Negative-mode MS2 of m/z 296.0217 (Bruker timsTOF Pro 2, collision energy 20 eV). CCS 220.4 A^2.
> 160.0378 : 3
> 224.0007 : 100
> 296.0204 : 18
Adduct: [M-H]-
Formula: C10H10F3NO4S
Precursor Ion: C10H9F3NO4S-
Groups: carboxylic acid; sulfonamide; benzene ring; trifluoromethyl
Smiles: O=C(O)CCNS(=O)(=O)c1cccc(C(F)(F)F)c1
Name: 3-[3-(trifluoromethyl)benzenesulfonamido]propanoic acid
